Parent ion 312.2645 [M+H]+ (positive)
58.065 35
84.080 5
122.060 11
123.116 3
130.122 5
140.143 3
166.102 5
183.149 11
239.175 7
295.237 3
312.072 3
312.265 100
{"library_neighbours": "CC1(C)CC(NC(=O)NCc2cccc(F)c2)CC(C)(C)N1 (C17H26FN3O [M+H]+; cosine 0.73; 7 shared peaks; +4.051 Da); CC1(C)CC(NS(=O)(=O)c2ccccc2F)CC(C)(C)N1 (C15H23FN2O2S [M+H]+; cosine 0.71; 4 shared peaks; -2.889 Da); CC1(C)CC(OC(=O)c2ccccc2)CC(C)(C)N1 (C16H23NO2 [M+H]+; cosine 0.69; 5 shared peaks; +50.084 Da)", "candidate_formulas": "C17H33N3O2 (-0.2 ppm), C10H30FN9O (+4.8 ppm)", "formula": "C17H33N3O2", "diagnostic_ions": "84.080 = tetrahydropyridinium (piperidine type)", "smiles": "CC1CN(C(=O)NC2CC(C)(C)NC(C)(C)C2)CC(C)(C)O1", "name": "2,2,6-trimethyl-N-(2,2,6,6-tetramethylpiperidin-4-yl)morpholine-4-carboxamide", "instrument": "Orbitrap ID-X", "collision_energy": "20% (normalized)"}
